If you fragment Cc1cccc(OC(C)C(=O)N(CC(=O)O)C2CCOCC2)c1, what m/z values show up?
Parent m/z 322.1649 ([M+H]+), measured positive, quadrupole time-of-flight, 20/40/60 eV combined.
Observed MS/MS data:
strong (>30%): 135.0810 91.0549
medium (5-30%): 238.1079 160.0974 107.0860 322.1663 85.0653
weak (<5%): 102.0555
Ion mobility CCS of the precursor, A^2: 177.3
